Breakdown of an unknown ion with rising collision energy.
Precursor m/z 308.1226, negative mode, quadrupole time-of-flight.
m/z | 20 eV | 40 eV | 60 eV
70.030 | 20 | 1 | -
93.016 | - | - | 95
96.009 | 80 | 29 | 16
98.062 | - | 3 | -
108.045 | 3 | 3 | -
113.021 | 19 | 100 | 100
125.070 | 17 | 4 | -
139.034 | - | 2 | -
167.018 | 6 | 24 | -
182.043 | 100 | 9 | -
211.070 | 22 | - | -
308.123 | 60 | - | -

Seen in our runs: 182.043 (C9H6F2NO-) tops the low-energy scan, 113.021 (C6H3F2-) tops the high-energy scan.
How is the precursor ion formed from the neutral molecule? [M-H]-. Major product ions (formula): 211.070 C10H9F2N2O-; 182.043 C9H6F2NO-; 167.018 C8H3F2NO-; 125.070 C6H9N2O-; 113.021 C6H3F2-; 70.030 C3H4NO-. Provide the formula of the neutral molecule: C15H17F2N3O2. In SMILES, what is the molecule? C(=O)(NCc1cc(CC)no1)NC(C)c1ccc(F)c(F)c1. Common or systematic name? 1-[1-(3,4-difluorophenyl)ethyl]-3-[(3-ethyl-1,2-oxazol-5-yl)methyl]urea.
